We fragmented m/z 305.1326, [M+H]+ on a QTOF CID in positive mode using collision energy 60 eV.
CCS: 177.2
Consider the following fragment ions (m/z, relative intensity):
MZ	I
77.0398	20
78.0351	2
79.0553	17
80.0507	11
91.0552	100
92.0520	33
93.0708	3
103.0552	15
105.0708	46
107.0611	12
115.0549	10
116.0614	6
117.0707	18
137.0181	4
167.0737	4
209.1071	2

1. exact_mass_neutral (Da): 304.1245
2. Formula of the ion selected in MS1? C16H21N2O2S+
3. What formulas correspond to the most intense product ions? 117.0707 C9H9+, 105.0708 C8H9+, 91.0552 C7H7+, 79.0553 C6H7+, 77.0398 C6H5+
4. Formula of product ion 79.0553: C6H7+
5. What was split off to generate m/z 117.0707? C7H12N2O2S
6. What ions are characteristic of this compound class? 91.0552 = benzyl/tropylium; 77.0398 = phenyl
7. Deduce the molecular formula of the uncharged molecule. C16H20N2O2S
8. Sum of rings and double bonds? 8
9. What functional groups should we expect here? sulfonamide, benzene ring, pyridine
10. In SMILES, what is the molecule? CCC(C)c1ccc(S(=O)(=O)NCc2ccccn2)cc1
